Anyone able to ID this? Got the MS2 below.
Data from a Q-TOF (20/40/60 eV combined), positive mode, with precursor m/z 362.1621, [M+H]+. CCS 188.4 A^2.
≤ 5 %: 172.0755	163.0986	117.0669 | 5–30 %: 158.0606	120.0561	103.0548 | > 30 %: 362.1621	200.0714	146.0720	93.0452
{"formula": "C20H19N5O2", "smiles": "CC(NC(=O)CCc1ncc(-c2ccccc2)o1)c1nnc2ccccn12", "name": "3-(5-phenyl-1,3-oxazol-2-yl)-N-(1-{[1,2,4]triazolo[4,3-a]pyridin-3-yl}ethyl)propanamide"}
